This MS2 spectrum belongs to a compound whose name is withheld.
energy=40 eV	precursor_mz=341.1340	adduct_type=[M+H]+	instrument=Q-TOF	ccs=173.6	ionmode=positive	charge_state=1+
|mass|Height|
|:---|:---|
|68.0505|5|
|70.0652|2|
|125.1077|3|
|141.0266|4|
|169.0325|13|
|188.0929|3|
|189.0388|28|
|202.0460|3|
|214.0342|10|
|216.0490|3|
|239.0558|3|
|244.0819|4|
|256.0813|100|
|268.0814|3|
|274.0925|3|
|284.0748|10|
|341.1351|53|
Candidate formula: C14H15F3N6O. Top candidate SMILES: O=C(NC1CC1)C1CCCN1c1ccc2nnc(C(F)(F)F)n2n1.
